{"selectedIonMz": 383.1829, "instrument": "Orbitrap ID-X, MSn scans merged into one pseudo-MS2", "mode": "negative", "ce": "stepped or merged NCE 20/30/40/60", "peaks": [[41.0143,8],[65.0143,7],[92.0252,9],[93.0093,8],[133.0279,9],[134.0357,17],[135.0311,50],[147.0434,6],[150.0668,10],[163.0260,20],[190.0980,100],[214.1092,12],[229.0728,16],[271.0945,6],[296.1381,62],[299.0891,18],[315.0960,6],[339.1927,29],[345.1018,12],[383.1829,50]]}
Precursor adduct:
[M-H]-
What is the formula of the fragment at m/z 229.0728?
C11H9N4O2-
Identify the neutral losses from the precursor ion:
CO2 (carbon dioxide) to 339.1927
Which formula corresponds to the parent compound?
C19H24N6O3
What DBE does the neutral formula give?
11
Key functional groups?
carboxylic acid, pyridine, piperidine, imidazole
What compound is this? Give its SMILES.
CCn1c(N2CCC(c3nc(C(C)C)no3)CC2)nc2cc(C(=O)O)cnc21
